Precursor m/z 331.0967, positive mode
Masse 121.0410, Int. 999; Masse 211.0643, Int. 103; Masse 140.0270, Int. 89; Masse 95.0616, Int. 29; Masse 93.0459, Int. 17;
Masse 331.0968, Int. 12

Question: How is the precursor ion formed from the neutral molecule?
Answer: [M+H]+
Question: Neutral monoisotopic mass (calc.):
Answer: 330.0884
Question: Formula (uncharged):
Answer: C16H15ClN4O2
Question: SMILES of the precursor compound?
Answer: C1CC(NC(=O)Nc2ccncc2)C(=O)N1c1ccccc1Cl
Question: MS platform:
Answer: Bruker timsTOF Pro 2
Question: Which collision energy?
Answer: stepped 20/40/60 eV
Question: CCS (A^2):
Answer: 179.2
